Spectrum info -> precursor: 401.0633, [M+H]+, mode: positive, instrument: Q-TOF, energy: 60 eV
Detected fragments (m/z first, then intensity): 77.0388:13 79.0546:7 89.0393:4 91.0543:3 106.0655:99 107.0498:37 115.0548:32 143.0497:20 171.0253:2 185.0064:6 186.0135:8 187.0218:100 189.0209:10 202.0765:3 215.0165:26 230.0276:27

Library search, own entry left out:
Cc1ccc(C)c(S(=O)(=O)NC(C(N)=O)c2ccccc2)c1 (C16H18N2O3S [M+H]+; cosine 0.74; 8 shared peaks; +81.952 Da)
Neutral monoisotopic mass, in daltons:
400.0551
What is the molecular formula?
C19H16N2O4S2
What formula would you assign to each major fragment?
187.0218 C11H7OS+; 107.0498 C7H7O+; 106.0655 C7H8N+
Rings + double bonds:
13
Molecular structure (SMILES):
NS(=O)(=O)c1ccc(CNC(=O)c2cc3c(s2)-c2ccccc2OC3)cc1
